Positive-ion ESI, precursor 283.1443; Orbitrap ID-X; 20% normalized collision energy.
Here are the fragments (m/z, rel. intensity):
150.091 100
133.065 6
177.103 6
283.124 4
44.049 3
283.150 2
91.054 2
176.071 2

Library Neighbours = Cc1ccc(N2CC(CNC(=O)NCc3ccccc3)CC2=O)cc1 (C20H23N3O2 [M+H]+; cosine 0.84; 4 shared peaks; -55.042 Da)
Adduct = [M+H]+
Formula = C17H18N2O2
Fragments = 177.103 C10H13N2O+; 150.091 C9H12NO+; 133.065 C9H9O+
Smiles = O=C(NCc1ccccc1)N1CCOc2ccccc2C1
